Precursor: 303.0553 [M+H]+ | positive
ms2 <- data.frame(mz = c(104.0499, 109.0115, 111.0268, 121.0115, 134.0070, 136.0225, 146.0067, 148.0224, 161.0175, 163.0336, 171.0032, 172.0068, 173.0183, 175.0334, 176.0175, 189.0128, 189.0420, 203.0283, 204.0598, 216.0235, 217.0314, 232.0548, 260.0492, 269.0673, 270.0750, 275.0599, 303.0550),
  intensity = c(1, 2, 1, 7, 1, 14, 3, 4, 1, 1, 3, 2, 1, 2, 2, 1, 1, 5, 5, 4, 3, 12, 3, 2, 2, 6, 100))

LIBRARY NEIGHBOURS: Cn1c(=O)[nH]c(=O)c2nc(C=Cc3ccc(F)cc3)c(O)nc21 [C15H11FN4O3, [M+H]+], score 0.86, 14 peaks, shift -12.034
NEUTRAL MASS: 302.0474
FORMULA: C13H10N4O3S
PRECURSOR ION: C13H11N4O3S+
SMILES: Cn1c(=O)[nH]c(=O)c2nc(C=Cc3cccs3)c(O)nc21
INSTRUMENT: Bruker timsTOF Pro 2
COLLISION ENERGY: stepped 20/40/60 eV
CCS: 163.3
